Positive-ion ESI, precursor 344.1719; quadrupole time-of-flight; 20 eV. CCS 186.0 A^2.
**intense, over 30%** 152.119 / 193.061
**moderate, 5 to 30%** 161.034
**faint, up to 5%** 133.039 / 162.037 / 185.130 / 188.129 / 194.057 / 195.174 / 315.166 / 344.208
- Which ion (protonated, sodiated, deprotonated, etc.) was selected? [M+H]+
- Provide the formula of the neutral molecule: C17H21N5O3
- What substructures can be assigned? ester; methoxy; urea; pyridine; piperidine; imidazole
- Annotation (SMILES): COC(=O)Cc1cccc(NC(=O)N2CCC(c3c[nH]cn3)CC2)n1
